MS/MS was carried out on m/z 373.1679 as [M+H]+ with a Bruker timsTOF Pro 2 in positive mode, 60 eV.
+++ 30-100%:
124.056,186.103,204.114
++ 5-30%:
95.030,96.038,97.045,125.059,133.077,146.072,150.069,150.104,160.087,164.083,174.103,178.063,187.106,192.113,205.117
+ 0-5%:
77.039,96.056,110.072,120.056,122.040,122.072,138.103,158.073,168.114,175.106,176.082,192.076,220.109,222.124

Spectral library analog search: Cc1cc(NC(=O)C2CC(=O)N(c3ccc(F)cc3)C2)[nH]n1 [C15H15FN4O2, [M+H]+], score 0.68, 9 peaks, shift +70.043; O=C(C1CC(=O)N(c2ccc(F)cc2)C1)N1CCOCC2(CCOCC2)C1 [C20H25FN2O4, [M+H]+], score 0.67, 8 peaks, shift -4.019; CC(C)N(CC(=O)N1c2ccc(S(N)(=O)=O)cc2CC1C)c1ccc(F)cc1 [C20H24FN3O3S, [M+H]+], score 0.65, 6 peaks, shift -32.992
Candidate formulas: C19H21FN4O3 (+2.3 ppm), C20H30Cl2O2 (-4.5 ppm), C14H30ClFN4S2 (+5.9 ppm), C21H24O6 (+9.0 ppm), C18H26ClF5 (-9.9 ppm); 82 CHNOPSFCl formulas within 10 ppm
Molecular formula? C19H21FN4O3
What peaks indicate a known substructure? 77.039 = phenyl
Elucidated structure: O=C(Nc1cc(C2CCOCC2)[nH]n1)C1CC(=O)N(c2ccc(F)cc2)C1
